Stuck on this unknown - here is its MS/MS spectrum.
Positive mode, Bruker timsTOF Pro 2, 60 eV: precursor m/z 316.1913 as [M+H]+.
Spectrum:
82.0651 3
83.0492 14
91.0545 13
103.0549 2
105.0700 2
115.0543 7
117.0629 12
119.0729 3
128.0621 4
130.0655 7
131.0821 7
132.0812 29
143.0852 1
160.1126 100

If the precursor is [M+H]+, then M = 316.1913 - 1.0073 = 315.1840 Da.
Candidates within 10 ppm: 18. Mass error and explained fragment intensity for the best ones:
C19H25NO3 +1.8 ppm, 90%
C13H26N5O2P +5.1 ppm, 84%
C17H22FN5 -6.0 ppm, 83%
C12H22FN7O2 +6.7 ppm, 86%
Scoring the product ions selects C19H25NO3 (mass error +1.8 ppm, RDBE 8).
Proposed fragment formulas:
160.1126 C11H14N+, loss of C8H12O3
132.0812 C9H10N+, loss of C10H16O3
130.0655 C9H8N+, loss of C10H18O3
91.0545 C7H7+, loss of C12H19NO3; benzyl/tropylium
83.0492 C5H7O+, loss of C14H19NO2
Fragment-to-structure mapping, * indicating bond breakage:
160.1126 *N1CCCC1(*)Cc1ccccc1
91.0545 *Cc1ccccc1
83.0492 *C(=O)C1CC1C
Pretty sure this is CCOC(=O)C1(Cc2ccccc2)CCCN1C(=O)C1CC1C - formula checks out as C19H25NO3.
Positional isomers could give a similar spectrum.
